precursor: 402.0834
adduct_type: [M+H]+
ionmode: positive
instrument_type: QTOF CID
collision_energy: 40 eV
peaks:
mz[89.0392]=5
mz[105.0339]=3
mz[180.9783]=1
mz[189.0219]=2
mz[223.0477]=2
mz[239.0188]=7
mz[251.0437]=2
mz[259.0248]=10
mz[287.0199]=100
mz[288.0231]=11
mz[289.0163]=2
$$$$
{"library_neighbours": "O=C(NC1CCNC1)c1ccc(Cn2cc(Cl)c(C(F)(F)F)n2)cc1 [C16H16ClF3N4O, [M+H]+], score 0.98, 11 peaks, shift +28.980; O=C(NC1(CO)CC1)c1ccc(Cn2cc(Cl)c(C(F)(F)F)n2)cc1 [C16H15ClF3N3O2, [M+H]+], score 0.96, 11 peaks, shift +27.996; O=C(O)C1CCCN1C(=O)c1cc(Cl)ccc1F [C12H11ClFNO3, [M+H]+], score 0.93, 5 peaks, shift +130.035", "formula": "C17H15ClF3N3O3", "fragments": "287.0199 C12H7ClF3N2O+, 259.0248 C11H7ClF3N2+", "diagnostic_ions": "105.0339 = benzoyl", "smiles": "O=C(NCC1(C(=O)O)CC1)c1ccc(Cn2cc(Cl)c(C(F)(F)F)n2)cc1"}
